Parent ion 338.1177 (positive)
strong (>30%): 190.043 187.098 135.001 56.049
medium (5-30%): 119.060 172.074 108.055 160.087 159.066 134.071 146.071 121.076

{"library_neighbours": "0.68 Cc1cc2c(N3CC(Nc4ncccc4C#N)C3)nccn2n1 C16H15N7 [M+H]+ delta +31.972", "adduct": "[M+H]+", "candidate_formulas": "C11H22ClF2NO6 (+0.2 ppm), C16H15N7S (-1.6 ppm), C18H16ClN5 (+3.0 ppm), C14H24ClNO4S (-3.1 ppm), C13H21FNO6P (+4.1 ppm); 35 CHNOPSFCl formulas within 5 ppm", "formula": "C16H15N7S", "smiles": "C1C(Nc2cc(C)nc3ccnn23)CN1c1ncnc2ccsc12", "name": "N-{5-methylpyrazolo[1,5-a]pyrimidin-7-yl}-1-{thieno[3,2-d]pyrimidin-4-yl}azetidin-3-amine", "instrument": "Orbitrap ID-X", "collision_energy": "NCE 60%"}
